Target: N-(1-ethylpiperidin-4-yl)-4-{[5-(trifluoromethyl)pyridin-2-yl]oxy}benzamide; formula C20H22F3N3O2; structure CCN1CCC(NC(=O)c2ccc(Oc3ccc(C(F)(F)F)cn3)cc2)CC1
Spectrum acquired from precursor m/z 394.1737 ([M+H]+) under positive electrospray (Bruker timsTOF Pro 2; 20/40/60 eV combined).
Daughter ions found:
(112.1130 0.15) <C7H14N+> | (210.0534 0.02) <C11H7F3N+> | (218.0419 0.03) | (238.0483 0.39) <C12H7F3NO+> | (266.0436 0.75) <C13H7F3NO2+> | (394.1758 1.00) <C20H23F3N3O2+>
Collision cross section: 201.7
